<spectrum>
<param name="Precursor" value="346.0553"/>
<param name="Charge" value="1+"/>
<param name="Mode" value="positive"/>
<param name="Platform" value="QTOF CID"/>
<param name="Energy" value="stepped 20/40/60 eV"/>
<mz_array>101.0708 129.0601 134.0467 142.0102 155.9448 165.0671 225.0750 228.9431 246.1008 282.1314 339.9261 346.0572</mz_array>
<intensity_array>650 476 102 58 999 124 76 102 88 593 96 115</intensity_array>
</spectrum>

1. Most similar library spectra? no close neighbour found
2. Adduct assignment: [M+H]+
3. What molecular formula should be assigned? C16H16BrN3O
4. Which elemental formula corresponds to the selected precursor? C16H17BrN3O+
5. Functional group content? amide, tertiary amine, benzene ring, pyridine, aryl bromide
6. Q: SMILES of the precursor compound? CN1CCc2c(cccc2NC(=O)c2ncccc2Br)C1
